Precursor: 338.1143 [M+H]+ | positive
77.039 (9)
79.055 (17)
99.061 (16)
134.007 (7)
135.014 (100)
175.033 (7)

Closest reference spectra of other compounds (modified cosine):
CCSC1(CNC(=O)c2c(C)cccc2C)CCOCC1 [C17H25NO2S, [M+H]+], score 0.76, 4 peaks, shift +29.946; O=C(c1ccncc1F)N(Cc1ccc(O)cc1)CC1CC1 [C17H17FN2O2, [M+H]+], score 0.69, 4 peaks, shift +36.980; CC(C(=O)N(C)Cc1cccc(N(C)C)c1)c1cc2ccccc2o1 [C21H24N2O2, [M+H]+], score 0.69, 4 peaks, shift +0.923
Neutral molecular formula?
C16H17F2N3OS
Fragment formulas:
99.061 C6H8F+; 77.039 C6H5+
Structure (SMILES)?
O=C(NCc1nc(-c2ccccn2)cs1)C1(C(F)F)CCCC1
What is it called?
1-(difluoromethyl)-N-{[4-(pyridin-2-yl)-1,3-thiazol-2-yl]methyl}cyclopentane-1-carboxamide
Instrument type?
Bruker timsTOF Pro 2
Which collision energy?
60 eV
Collision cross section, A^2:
172.2
